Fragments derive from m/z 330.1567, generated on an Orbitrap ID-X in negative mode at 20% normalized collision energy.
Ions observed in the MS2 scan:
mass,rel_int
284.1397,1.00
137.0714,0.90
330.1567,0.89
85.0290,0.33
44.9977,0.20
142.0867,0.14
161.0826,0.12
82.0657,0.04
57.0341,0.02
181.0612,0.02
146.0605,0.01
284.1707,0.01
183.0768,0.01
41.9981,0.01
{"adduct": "[M-H]-", "formula": "C16H21N5O3", "smiles": "Cc1nn(C)c2ncc(NC(=O)N3CCOC4(CCOC4)C3)cc12"}
